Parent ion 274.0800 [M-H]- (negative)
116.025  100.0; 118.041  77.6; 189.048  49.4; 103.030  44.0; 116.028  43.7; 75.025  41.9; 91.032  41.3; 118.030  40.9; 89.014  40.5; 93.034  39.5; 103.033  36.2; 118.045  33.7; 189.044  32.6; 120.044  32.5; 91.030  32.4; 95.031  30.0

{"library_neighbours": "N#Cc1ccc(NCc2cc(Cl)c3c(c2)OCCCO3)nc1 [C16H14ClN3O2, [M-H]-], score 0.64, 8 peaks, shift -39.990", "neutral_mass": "275.0870", "formula": "C14H11F2N3O", "smiles": "N#Cc1ccnc(NCc2cccc(OC(F)F)c2)c1", "instrument": "Bruker timsTOF Pro 2", "collision_energy": "60 eV", "ccs": "160.9"}
